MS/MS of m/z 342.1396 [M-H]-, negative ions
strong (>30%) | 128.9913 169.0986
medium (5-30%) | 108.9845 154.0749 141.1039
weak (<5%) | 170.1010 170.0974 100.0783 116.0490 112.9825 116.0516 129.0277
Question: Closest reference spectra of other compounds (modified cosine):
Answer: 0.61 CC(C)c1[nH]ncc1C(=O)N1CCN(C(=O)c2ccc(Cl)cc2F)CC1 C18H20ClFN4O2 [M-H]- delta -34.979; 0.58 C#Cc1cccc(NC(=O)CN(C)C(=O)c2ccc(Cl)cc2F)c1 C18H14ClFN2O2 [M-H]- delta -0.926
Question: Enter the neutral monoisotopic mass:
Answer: 343.1463
Question: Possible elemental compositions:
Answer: C13H26FNO6S (+1.1 ppm), C16H23ClFN3O2 (+1.7 ppm), C14H28ClFNO3P (-3.1 ppm), C9H22FN7O4S (+9.0 ppm); 48 CHNOPSFCl formulas within 10 ppm
Question: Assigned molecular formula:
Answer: C16H23ClFN3O2
Question: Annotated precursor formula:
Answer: C16H22ClFN3O2-
Question: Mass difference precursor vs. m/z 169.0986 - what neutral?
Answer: C8H9ClFN
Question: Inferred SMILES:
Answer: CCC(C)NC(=O)C(C)NC(=O)N(C)Cc1ccc(Cl)c(F)c1
Question: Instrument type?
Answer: Bruker timsTOF Pro 2
Question: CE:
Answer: 40 eV
Question: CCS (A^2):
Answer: 183.2
